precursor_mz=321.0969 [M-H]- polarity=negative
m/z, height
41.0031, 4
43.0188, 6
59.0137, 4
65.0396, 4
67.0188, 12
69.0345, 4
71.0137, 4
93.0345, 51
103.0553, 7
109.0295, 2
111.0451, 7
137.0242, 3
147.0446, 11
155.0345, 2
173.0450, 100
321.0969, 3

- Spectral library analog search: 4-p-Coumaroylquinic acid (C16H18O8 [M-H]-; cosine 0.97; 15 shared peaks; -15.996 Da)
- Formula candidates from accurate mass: C11H19ClN4O5 (-0.7 ppm), C7H17F3N6O3S (+2.1 ppm), C16H18O7 (-3.3 ppm); 35 CHNOPSFCl formulas within 5 ppm
- Empirical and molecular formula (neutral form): C16H18O7
- Assigned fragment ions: 173.0450 C7H9O5-; 147.0446 C9H7O2-; 111.0451 C6H7O2-; 103.0553 C8H7-; 93.0345 C6H5O-; 71.0137 C3H3O2-; 67.0188 C4H3O-; 43.0188 C2H3O-
- Motif-indicating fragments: 59.0137 = acetate or sugar cross-ring ion
- IHD? 8
- What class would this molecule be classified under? Organooxygen compounds
- Can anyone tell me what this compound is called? 4-O-Cinnamoylquinic acid
- Tentative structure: O=C(C=Cc1ccccc1)OC1C(O)CC(O)(C(=O)O)CC1O
- Note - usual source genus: Viscum
- Which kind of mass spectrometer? Orbitrap ID-X, MSn scans merged into one pseudo-MS2
- Which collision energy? merged NCE 20/30/40/60
